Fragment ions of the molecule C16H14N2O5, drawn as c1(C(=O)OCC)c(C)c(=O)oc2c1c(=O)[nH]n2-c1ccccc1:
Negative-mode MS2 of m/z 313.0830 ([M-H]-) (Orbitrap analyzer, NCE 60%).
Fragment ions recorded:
41.9980/0.11
78.0343/1.00
122.0241/0.13
133.0400/0.64
168.0684/0.23
212.0581/0.42
213.0660/0.68
241.0608/0.44
